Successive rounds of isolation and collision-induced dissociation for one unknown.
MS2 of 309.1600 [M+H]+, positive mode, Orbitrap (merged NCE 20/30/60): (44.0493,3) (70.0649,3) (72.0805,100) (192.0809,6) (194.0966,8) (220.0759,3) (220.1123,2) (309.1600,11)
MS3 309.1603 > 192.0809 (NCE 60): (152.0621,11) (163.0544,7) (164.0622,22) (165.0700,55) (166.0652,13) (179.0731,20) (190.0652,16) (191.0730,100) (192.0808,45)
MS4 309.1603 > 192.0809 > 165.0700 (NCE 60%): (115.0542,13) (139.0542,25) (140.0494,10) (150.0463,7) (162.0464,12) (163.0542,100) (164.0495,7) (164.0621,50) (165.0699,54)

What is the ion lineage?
C19H21N2O2+ -(C5H11NO2)-> C14H10N+ -(CHN)-> C13H9+
Question: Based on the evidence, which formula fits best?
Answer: C19H20N2O2
Question: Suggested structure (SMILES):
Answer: CN(C)CCOC(=O)C1c2ccccc2C=Cc2ncccc21
